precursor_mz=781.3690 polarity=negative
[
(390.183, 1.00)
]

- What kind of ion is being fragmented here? [2M-H]-
- Neutral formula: C23H25N3O3
- Which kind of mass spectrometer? Bruker timsTOF Pro 2
- Energy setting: 40 eV
- Collision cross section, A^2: 277.1
